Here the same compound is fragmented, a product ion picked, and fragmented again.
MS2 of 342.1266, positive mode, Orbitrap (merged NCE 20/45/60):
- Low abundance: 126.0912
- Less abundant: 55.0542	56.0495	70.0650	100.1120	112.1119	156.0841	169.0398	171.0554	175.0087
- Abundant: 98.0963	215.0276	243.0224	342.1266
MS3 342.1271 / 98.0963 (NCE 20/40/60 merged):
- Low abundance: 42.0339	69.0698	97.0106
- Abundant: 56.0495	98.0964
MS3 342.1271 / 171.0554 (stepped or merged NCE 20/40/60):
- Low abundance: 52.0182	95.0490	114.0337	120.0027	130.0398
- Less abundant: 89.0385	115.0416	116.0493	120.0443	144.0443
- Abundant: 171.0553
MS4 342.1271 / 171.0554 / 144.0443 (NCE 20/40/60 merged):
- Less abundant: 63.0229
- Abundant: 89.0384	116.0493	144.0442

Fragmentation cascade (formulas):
C18H20N3O2S+, minus C12H8N2O2S gives C6H12N+
C18H20N3O2S+, minus C8H13NOS gives C10H7N2O+, minus CHN gives C9H6NO+
Question: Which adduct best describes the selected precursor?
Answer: [M+H]+
Question: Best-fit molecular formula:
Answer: C18H19N3O2S
Question: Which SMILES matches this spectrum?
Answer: CC1CCN(C(=O)CSc2ncnc3c2oc2ccccc23)CC1
